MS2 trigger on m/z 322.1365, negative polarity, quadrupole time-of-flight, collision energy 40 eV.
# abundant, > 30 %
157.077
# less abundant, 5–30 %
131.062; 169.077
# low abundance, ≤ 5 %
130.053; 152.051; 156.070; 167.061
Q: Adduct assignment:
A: [M-H]-
Q: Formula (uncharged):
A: C19H18FN3O
Q: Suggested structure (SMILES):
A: Cc1ccc(C(=O)N2CCCC2c2nc3ccccc3[nH]2)cc1F
Q: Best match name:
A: 2-[1-(3-fluoro-4-methylbenzoyl)pyrrolidin-2-yl]-1H-1,3-benzodiazole
